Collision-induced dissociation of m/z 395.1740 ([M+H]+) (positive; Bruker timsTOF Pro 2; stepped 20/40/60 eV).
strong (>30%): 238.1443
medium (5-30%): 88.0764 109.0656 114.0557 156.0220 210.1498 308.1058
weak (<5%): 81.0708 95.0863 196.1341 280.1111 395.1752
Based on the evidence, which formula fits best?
C20H27ClN2O4
Predicted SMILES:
COc1ccc(NC(=O)CC2(CC(=O)N3CCOCC3)CCCC2)cc1Cl
